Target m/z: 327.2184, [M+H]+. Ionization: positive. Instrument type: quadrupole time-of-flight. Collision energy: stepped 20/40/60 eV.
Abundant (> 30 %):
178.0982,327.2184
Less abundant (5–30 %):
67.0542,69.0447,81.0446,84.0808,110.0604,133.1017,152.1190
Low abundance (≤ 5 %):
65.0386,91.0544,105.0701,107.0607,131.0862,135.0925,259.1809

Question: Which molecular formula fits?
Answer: C19H26N4O
Question: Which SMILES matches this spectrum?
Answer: Cc1cccc(C)c1CCNC(=O)N1CCC(n2cccn2)CC1
